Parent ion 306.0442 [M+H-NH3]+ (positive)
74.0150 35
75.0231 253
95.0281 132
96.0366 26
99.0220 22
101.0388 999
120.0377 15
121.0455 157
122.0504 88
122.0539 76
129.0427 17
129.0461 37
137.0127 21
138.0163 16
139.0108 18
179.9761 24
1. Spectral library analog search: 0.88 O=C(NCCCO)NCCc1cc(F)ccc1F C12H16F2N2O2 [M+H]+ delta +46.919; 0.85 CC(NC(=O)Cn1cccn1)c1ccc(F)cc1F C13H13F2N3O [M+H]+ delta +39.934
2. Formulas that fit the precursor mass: C14H12ClFN4O2 (+0.6 ppm), C6H17Cl2FN8S (-7.2 ppm), C14H17ClF2O2S (+9.0 ppm); 95 CHNOPSFCl formulas within 10 ppm
3. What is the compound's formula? C14H12ClFN4O2
4. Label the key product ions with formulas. 122.0539 C8H7F+, 121.0455 C8H6F+, 101.0388 C8H5+, 95.0281 C6H4F+, 75.0231 C6H3+
5. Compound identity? N2-[2-(2-chloro-4-fluorophenyl)ethyl]pyrazine-2,3-dicarboxamide
6. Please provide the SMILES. NC(=O)c1nccnc1C(=O)NCCc1ccc(F)cc1Cl
7. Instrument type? Bruker timsTOF Pro 2
8. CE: 60 eV
9. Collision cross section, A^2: 158.5
